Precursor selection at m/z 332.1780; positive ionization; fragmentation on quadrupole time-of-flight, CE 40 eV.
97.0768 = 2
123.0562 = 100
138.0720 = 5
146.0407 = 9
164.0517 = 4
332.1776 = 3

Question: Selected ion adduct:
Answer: [M+H]+
Question: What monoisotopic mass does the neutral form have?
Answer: 331.1696
Question: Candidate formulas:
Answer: C18H22FN3O2 (+3.4 ppm), C8H20F3N9O2 (+4.6 ppm), C13H23ClFN7 (+6.0 ppm); 36 CHNOPSFCl formulas within 10 ppm
Question: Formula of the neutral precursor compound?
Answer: C18H22FN3O2
Question: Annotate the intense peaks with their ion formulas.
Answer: 164.0517 C9H7FNO+, 146.0407 C9H5FN+, 138.0720 C8H9FN+
Question: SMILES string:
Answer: Cc1c(C(=O)N2CC(c3cccc(F)c3)OCC2(C)C)cnn1C
Question: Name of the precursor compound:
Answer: 4-(1,5-dimethyl-1H-pyrazole-4-carbonyl)-2-(3-fluorophenyl)-5,5-dimethylmorpholine
